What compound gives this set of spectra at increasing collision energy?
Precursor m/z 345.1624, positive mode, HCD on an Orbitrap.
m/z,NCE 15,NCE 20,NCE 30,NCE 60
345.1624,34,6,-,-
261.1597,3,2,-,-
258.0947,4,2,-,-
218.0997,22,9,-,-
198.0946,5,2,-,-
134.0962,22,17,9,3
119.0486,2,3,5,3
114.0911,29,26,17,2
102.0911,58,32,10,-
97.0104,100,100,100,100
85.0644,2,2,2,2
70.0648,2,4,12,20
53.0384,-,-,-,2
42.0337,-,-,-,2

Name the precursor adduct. [M+H]+
Fragmentation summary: 114.0911 C6H12NO+; 102.0911 C5H12NO+; 97.0104 C5H5S+; 70.0648 C4H8N+
What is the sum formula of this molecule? C19H24N2O2S
Structure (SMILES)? Cc1ccc(NC(=O)N(Cc2cccs2)C2CCOCC2)cc1C
